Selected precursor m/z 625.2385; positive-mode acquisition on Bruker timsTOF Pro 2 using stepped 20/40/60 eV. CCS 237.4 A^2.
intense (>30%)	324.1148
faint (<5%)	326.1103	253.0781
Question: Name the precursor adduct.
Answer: [2M+Na]+
Question: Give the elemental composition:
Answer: C16H19N3OS
